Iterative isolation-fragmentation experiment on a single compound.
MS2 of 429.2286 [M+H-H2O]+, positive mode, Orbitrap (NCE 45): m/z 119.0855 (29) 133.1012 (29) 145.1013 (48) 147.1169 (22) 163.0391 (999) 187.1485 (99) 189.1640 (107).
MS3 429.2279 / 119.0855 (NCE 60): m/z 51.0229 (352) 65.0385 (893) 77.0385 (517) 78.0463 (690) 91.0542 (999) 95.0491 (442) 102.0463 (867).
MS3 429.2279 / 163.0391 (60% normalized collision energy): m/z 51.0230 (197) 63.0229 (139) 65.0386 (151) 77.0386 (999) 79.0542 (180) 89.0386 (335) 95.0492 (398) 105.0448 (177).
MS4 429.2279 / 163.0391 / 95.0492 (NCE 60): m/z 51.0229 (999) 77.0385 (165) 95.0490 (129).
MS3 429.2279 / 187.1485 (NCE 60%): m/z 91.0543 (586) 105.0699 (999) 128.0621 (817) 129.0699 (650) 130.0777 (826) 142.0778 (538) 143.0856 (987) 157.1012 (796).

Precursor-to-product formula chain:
C25H33O6+, minus C16H22O6 gives C9H11+
C25H33O6+, minus C16H26O3 gives C9H7O3+, minus C3O2 gives C6H7O+
C25H33O6+, minus C11H14O6 gives C14H19+
Assigned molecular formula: C25H34O7. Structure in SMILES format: O1c2c(C=O)c(CO)cc(O)c2CC12C(C)CCC1C(C)(C)C(OC(C)=O)C(O)CC12C.
